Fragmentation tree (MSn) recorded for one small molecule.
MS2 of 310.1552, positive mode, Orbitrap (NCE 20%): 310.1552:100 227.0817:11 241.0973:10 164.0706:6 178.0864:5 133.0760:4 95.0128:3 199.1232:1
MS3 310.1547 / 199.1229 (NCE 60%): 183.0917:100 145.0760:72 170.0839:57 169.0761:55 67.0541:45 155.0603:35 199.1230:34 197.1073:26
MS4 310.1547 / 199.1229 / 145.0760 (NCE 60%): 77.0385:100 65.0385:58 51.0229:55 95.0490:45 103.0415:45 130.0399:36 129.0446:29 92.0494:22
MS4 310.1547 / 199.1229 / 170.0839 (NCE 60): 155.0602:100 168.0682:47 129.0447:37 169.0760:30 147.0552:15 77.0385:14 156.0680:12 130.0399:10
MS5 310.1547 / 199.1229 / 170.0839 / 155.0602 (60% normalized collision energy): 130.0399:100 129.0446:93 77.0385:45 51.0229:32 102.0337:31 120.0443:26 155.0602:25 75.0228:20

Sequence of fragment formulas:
C18H20N3O2+, minus C5H5NO2 gives C13H15N2+, minus C4H6 gives C9H9N2+
C18H20N3O2+, minus C5H5NO2 gives C13H15N2+, minus C2H5 gives C11H10N2+, minus CH3 gives C10H7N2+
Adduct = [M+H]+
Formula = C18H19N3O2
Smiles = Cn1c(C2CCCCN2C(=O)c2ccco2)nc2ccccc21
